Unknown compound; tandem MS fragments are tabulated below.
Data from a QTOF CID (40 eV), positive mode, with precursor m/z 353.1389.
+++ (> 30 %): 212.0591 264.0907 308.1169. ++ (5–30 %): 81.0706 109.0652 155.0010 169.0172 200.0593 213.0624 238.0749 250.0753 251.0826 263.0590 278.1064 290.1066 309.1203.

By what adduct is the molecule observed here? [M+H]+. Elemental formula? C16H21ClN4O3. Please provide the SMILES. CN(C)C(=O)c1cnc(N2CC3COCCC3(C(N)=O)C2)c(Cl)c1. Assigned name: 6-[(3aR,7aR)-7a-carbamoyl-octahydropyrano[3,4-c]pyrrol-2-yl]-5-chloro-N,N-dimethylpyridine-3-carboxamide.
